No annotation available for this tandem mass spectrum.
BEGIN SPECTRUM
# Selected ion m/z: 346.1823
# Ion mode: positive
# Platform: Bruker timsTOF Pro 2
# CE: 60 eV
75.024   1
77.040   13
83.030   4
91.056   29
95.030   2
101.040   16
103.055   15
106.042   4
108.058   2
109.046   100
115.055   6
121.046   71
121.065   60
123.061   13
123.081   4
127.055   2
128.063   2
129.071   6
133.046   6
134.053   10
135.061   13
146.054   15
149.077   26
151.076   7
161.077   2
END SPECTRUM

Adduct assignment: [M+H]+. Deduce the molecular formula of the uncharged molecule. C20H24FNO3. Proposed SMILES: COc1ccc(OC)c(CNC2(c3ccc(F)cc3)CCOCC2)c1.
